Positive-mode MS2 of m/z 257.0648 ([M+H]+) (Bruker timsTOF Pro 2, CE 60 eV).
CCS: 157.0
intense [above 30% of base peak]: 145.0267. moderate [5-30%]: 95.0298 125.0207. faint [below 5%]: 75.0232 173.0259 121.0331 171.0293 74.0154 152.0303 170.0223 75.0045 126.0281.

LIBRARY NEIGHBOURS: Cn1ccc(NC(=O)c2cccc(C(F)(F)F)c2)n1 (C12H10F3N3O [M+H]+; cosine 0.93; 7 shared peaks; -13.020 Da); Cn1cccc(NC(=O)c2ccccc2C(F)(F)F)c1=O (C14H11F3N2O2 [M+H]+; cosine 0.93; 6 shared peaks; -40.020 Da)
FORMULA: C10H7F3N4O
PRECURSOR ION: C10H8F3N4O+
FRAGMENTS: 145.0267 C7H4F3+, 75.0232 C6H3+
RDBE: 8
SMILES: O=C(Nc1nnc[nH]1)c1cccc(C(F)(F)F)c1
